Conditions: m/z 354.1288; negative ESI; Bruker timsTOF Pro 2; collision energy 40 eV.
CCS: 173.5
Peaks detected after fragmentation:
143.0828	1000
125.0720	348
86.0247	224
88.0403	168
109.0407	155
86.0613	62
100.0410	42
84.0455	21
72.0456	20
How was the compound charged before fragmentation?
[M+HCOO]-
Write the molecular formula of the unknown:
C12H18F3N3O3
Candidate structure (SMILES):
CNC(=O)C1CN(C(=O)NCC2(C(F)(F)F)CC2)CCO1
